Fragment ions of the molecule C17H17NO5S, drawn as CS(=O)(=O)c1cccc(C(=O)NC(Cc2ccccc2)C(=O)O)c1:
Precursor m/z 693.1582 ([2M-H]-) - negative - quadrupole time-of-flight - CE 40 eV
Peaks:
strong (>30%): 302.086 346.075
medium (5-30%): 155.017
weak (<5%): 198.023
Ion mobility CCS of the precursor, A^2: 247.5
